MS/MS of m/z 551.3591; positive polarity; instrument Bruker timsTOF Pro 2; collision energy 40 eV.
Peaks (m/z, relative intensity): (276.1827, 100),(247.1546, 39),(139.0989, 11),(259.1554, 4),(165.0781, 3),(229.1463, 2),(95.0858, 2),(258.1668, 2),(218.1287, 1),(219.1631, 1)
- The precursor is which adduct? [2M+H]+
- Exact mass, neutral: 275.1746
- What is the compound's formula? C14H21N5O
- Present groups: amide, secondary amine, pyrazole
- Proposed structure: O=C(Nc1cc2n(n1)CCNC2)C1NCC12CCCC2
